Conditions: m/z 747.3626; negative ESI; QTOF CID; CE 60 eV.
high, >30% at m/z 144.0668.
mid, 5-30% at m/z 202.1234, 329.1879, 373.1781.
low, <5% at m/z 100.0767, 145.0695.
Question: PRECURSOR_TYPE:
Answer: [2M-H]-
Question: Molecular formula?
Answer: C20H26N2O5
Question: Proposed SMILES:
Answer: C1(=O)C(C(=O)N2CCOC(CC(=O)O)C2)CCN1c1ccc(C(C)C)cc1
